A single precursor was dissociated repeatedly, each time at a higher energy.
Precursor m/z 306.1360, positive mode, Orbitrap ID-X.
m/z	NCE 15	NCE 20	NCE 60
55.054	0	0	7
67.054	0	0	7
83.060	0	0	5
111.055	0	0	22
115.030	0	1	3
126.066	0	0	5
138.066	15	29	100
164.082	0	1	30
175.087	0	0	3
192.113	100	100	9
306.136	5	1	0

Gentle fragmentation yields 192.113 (C10H14N3O+) as the main ion, while stronger fragmentation makes 138.066 (C6H8N3O+) the main ion.
Adduct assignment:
[M+H]+
Annotated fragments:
192.113 C10H14N3O+; 164.082 C8H10N3O+; 138.066 C6H8N3O+; 111.055 C5H7N2O+
Formula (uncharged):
C14H16FN5O2
Which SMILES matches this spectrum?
Cn1ccnc(N2CCC(Oc3ncc(F)cn3)CC2)c1=O
